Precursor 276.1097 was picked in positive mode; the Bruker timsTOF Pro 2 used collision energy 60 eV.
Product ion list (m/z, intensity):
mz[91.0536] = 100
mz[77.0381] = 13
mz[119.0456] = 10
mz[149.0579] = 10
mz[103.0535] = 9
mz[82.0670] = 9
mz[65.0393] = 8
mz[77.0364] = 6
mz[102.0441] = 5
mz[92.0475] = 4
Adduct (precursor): [M+H]+
Formula, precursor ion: C12H14N5O3+
Fragment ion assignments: 149.0579 C9H9O2+, 91.0536 C7H7+, 77.0381 C6H5+
Looking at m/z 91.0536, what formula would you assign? C7H7+
Fragment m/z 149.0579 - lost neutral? C3H5N5O
Which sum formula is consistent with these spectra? C12H13N5O3
Assigned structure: O=C(Cn1cnnn1)NCCc1ccc2c(c1)OCO2
